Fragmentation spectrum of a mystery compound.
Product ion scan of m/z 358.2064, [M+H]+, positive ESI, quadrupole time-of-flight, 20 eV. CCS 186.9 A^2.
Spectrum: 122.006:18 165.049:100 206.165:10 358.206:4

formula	C19H27N5S
smiles	CCN1CCCC(CN(C)Cc2ccc(C#N)s2)C1c1cnn(C)c1
